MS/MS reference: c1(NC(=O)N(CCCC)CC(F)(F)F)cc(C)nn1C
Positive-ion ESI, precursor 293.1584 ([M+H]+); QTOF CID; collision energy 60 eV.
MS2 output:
<peaks>
138.067 100% C6H8N3O+
110.071 31% C5H8N3+
69.045 25%
123.043 14% C5H6F3+
83.024 13%
122.035 11% C5H4N3O+
95.060 11% C5H7N2+
68.049 4% C4H6N+
97.040 4%
83.061 4% C4H7N2+
70.028 3%
93.045 3% C5H5N2+
121.040 3% C6H5N2O+
67.042 3%
81.045 2% C4H5N2+
</peaks>
CCS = 166.4
